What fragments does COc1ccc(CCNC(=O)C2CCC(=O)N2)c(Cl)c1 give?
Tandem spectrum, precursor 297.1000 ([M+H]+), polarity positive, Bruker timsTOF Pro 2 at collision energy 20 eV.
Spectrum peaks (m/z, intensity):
strong [30-100%]: 169.042 [C9H10ClO+]; 186.069 [C9H13ClNO+]; 297.101 [C14H18ClN2O3+]; 84.044 [C4H6NO+]
weak [0-5%]: 269.105 [C13H18ClN2O2+]
CCS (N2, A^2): 155.1
